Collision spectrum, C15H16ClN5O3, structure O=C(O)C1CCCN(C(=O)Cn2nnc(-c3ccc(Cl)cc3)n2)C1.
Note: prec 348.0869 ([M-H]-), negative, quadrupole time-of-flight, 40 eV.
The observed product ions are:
Abundant, over 30%: [128.0722 [C6H10NO2-],151.0070,179.0129 [C7H4ClN4-]]
Less abundant, 5 to 30%: [139.0878,135.9961,219.0078 [C9H4ClN4O-],102.0345]
Low abundance, up to 5%: [111.0006 [C6H4Cl-],153.0123,152.0265,183.0775,248.0814]
CCS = 189.2
